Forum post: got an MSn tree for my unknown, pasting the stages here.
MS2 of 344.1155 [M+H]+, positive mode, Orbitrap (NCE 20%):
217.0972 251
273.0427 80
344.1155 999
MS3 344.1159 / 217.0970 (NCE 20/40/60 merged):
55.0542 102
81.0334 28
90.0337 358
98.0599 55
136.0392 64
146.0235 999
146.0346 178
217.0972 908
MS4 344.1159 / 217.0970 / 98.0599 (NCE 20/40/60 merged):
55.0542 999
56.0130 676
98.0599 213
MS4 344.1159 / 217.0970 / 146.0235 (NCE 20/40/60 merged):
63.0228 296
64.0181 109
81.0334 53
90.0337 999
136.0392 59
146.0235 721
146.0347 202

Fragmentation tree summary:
C18H19ClN3O2+, minus C6H6ClN gives C12H13N2O2+, minus C7H5NO gives C5H8NO+
C18H19ClN3O2+, minus C6H6ClN gives C12H13N2O2+, minus C4H9N gives C8H4NO2+
1. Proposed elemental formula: C18H18ClN3O2
2. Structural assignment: O=C(Nc1ccc(C(=O)N2CCCC2)cc1)Nc1cccc(Cl)c1
